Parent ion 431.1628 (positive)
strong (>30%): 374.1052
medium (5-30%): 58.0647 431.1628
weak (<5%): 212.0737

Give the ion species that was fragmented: [M+H]+
Determine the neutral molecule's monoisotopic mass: 430.1562
Determine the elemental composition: C22H26N2O5S
To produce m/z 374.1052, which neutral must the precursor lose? C3H7N
SMILES: COC(=O)c1c(NC(=O)Cc2ccc3c(c2)OCO3)sc2c1CC(C)(C)NC2(C)C
Instrument: Orbitrap ID-X
Energy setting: NCE 15%
